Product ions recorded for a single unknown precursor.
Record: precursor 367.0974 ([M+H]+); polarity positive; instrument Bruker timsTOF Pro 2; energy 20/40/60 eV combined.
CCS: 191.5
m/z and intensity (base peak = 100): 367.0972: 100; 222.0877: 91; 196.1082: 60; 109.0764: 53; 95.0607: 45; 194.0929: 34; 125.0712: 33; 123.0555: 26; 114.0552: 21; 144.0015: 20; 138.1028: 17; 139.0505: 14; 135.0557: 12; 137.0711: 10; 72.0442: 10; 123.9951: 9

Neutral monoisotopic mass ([M+H]+): 367.0974 - 1.0073 = 366.0901 Da
Accurate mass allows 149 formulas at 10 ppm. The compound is C16H16ClFN4O3 (+1.7 ppm, 10 rings plus double bonds).
Identify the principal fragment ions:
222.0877 C10H12N3O3+, loss of C6H5ClFN
196.1082 C9H14N3O2+, loss of C7H3ClFNO
194.0929 C9H12N3O2+, loss of C7H5ClFNO
109.0764 C6H9N2+, loss of C10H8ClFN2O3
95.0607 C5H7N2+, loss of C11H10ClFN2O3
Explained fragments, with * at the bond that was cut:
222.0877 *C(=O)C1OCC(=O)N(C)C1c1cnn(C)c1
196.1082 *C1OCC(=O)N(C)C1c1cnn(C)c1
194.0929 *C1OCC(=O)N(C)C1c1cnn(C)c1
95.0607 *C(*)c1cnn(C)c1
The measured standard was rac-(2R,3S)-N-(2-chloro-3-fluorophenyl)-4-methyl-3-(1-methyl-1H-pyrazol-4-yl)-5-oxomorpholine-2-carboxamide (C16H16ClFN4O3), SMILES CN1C(=O)COC(C(=O)Nc2cccc(F)c2Cl)C1c1cnn(C)c1.
